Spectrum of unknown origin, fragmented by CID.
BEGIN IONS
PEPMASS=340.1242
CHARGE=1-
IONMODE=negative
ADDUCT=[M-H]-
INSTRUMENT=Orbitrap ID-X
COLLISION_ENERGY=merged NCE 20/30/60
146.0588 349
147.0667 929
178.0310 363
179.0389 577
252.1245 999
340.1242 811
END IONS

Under [M-H]-, neutral M equals 340.1242 + 1.0073 = 341.1315 Da.
5 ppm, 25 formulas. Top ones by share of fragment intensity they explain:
C17H19N5OS +1.3 ppm, 100%
C12H14F3N9 -2.8 ppm, 71%
C14H17F2N5O3 +4.5 ppm, 69%
C11H22Cl2FN7 +5.0 ppm, 71%
m/z 179.0389 unexplained by C12H14F3N9; explained by C17H19N5OS as C7H7N4S-.
best_formula=C17H19N5OS ppm_error=+1.3 rdbe=11
Going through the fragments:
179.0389 C7H7N4S-, loss of C10H11NO
147.0667 C7H7N4-, loss of C10H11NOS
146.0588 C7H6N4-, loss of C10H12NOS
Compound: Cc1ccc(NC(=O)C(C)Sc2nc3nc(C)cc(C)n3n2)cc1; Formula: C17H19N5OS
